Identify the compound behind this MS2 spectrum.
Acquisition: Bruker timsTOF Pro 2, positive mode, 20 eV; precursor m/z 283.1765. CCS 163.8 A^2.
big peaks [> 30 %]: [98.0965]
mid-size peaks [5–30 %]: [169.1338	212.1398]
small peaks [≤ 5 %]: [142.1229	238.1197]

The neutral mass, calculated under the [M+H]+ assumption, is 283.1765 - 1.0073 = 282.1692 Da.
Candidate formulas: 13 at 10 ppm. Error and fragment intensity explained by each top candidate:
C13H22N4O3 +0.1 ppm, 100%
C11H24F2N4S +0.9 ppm, 91%
C11H21F3N4O +8.8 ppm, 97%
C9H18N10O +9.6 ppm, 97%
m/z 238.1197 fits C13H22N4O3 (as C11H16N3O3+) and rules out C9H18N10O.
Scoring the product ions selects C13H22N4O3 (mass error +0.1 ppm, RDBE 5).
Fragment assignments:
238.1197 C11H16N3O3+, loss of dimethylamine or ethylamine (C2H7N)
212.1398 C10H18N3O2+, loss of C3H5NO
169.1338 C9H17N2O+, loss of C4H6N2O2
142.1229 C8H16NO+, loss of C5H7N3O2
98.0965 C6H12N+, loss of C7H11N3O3
Assigned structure CCNC(=O)N1CCCCCC1c1noc(COC)n1; molecular formula C13H22N4O3.
